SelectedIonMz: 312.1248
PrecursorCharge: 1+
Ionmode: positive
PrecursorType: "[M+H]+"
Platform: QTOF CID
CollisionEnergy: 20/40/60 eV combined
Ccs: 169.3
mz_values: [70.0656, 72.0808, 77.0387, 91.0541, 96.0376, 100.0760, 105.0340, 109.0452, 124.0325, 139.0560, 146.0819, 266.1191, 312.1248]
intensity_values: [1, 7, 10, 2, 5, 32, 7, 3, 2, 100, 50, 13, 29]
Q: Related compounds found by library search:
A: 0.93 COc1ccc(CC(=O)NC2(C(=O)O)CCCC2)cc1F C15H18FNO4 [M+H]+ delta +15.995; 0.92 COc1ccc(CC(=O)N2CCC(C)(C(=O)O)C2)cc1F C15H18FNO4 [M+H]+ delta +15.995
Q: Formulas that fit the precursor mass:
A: C8H18FN7O3S (-0.2 ppm), C15H18FNO5 (+2.0 ppm), C8H16ClF2N9 (-3.2 ppm), C13H23F2NOS2 (-4.5 ppm), C16H17N5S (-9.5 ppm); 38 CHNOPSFCl formulas within 10 ppm
Q: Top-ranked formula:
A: C15H18FNO5
Q: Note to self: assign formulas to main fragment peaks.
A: 266.1191 C14H17FNO3+, 146.0819 C6H12NO3+, 139.0560 C8H8FO+, 100.0760 C5H10NO+, 77.0387 C6H5+
Q: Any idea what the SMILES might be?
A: COc1ccc(CC(=O)N2CC(C)OC(C(=O)O)C2)cc1F
